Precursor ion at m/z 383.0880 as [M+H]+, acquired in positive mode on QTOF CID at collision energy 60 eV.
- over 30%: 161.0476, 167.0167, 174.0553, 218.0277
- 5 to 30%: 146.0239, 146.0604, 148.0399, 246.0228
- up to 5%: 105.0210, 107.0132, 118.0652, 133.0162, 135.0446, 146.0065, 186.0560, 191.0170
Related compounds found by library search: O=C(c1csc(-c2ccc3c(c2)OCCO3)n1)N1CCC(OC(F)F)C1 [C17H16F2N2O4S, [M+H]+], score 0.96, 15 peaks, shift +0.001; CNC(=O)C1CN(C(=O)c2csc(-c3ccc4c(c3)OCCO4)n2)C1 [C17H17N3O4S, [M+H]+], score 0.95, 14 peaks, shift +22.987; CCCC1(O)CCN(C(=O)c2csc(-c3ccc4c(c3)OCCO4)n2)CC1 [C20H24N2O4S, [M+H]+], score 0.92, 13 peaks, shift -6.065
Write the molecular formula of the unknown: C17H16F2N2O4S
Parent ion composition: C17H17F2N2O4S+
Annotated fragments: 135.0446 C8H7O2+; 107.0132 C6H3O2+
Which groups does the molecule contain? amide; benzene ring; thiazole
Suggested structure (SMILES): O=C(c1csc(-c2ccc3c(c2)OCCO3)n1)N1CCOCC(F)(F)C1
